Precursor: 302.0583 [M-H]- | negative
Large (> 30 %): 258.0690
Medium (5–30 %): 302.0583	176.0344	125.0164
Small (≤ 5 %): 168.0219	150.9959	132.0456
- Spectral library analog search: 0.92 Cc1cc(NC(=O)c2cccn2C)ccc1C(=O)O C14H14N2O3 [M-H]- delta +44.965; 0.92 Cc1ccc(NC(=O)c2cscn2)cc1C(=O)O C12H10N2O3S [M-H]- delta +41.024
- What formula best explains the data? C16H14ClNO3
- Compound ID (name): 3-[2-(4-chlorophenyl)acetamido]-2-methylbenzoic acid
- Deduced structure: Cc1c(NC(=O)Cc2ccc(Cl)cc2)cccc1C(=O)O
- Which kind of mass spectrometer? Bruker timsTOF Pro 2
- Energy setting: 20 eV
- Collision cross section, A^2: 180.6
